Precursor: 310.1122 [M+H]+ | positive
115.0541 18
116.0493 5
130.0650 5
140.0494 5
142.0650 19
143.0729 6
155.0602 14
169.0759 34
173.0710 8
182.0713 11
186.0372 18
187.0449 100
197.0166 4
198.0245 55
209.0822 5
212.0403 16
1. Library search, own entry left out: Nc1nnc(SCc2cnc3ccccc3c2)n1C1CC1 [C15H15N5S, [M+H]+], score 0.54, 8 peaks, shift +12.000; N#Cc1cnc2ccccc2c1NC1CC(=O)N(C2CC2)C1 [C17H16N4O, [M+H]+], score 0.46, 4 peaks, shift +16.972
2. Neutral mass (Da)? 309.1048
3. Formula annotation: C16H15N5S
4. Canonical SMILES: n1nc2sc(-c3cc(C)nc4ccccc34)nn2c1C(C)C
5. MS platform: Orbitrap ID-X
6. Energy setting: 60% (normalized)
